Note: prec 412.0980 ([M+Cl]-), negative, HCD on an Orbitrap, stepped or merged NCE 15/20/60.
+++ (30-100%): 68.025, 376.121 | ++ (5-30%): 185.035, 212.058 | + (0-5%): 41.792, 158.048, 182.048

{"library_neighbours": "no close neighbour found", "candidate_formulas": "C20H16FN5O2 (-0.5 ppm), C23H15N5O (+2.5 ppm), C15H16F5N5O (+2.9 ppm), C11H24FN3O8S (+4.7 ppm); 52 CHNOPSFCl formulas within 5 ppm", "formula": "C20H16FN5O2", "precursor_ion": "C20H16ClFN5O2-", "smiles": "O=C(CCn1ccnn1)Nc1ccc(Oc2ccc(F)cc2)c2ccncc12"}
